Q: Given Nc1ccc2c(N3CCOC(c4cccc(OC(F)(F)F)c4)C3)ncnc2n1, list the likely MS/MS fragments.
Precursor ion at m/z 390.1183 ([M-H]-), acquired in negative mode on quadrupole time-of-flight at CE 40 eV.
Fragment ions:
major, above 30% of base peak	186.0785 [C9H8N5-]	390.1203 [C18H15F3N5O2-]	184.0636	200.0947 [C10H10N5-]
moderate, 5-30%	344.0775 [C16H9F3N5O-]	161.0468	345.0841	84.9906 [CF3O-]	372.1098 [C18H13F3N5O-]	203.0321 [C9H6F3O2-]	346.0921 [C16H11F3N5O-]	170.0472 [C8H4N5-]
